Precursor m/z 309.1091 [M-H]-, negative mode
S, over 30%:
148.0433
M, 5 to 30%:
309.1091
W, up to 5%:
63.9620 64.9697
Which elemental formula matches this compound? C12H20F2N2O3S. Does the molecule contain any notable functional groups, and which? sulfone, urea. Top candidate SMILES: O=C(NC1CCC(F)(F)CC1)N1CCCS(=O)(=O)CC1. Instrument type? Orbitrap ID-X. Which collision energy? NCE 20.
